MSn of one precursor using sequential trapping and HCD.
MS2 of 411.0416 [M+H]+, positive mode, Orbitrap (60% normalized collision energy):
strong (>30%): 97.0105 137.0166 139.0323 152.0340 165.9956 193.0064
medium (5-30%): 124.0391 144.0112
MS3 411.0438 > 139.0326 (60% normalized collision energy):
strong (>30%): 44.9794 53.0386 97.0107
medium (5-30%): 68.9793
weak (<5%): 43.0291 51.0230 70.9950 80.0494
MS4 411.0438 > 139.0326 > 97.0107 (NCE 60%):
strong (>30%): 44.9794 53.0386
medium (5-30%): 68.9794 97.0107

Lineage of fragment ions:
C15H15N4O6S2+ -(C9H8N2O6S)-> C6H7N2S+ -(CH2N2)-> C5H5S+
- Give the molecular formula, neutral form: C15H14N4O6S2
- Assigned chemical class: Beta lactams
- Structural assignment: Nc1nc(C(=CCC(=O)O)C(=O)NC2C(=O)N3C(C(=O)O)=CCSC23)cs1
- Putative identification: ceftibuten
